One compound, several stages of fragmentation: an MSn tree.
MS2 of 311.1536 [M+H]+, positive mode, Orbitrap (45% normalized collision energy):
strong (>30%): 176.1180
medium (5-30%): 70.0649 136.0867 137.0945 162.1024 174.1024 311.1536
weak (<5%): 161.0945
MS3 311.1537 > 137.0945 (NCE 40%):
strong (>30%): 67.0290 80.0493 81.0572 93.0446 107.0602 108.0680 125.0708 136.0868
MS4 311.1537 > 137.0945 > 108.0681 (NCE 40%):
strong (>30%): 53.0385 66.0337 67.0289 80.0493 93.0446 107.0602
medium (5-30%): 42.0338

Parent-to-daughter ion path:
C14H23N4O2S+ -(C7H12NO2S)-> C7H11N3+ -(CH3N)-> C6H8N2+
formula: C14H22N4O2S
smiles: Cc1cc(C)nc(N2CCC(N(C)S(=O)(=O)C3CC3)C2)n1
name: N-[1-(4,6-dimethylpyrimidin-2-yl)pyrrolidin-3-yl]-N-methylcyclopropanesulfonamide
